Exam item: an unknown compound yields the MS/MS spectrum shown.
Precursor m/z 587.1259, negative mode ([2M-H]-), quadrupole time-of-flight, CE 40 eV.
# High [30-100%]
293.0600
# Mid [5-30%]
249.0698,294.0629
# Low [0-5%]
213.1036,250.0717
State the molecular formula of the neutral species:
C13H14N2O4S
Annotated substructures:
carboxylic acid; sulfonamide; benzene ring; indole; pyrrolidine
Give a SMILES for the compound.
c1[nH]c2ccccc2c1S(=O)(=O)N1CCC(C(=O)O)C1
